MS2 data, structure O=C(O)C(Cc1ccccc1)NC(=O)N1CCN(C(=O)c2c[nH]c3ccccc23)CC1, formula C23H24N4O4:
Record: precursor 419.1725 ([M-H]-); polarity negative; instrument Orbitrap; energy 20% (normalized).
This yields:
MZ = 41.9980 | i = 2; MZ = 147.0441 | i = 9; MZ = 190.0497 | i = 100; MZ = 228.1130 | i = 8; MZ = 276.1341 | i = 5; MZ = 419.1689 | i = 3; MZ = 419.1734 | i = 3
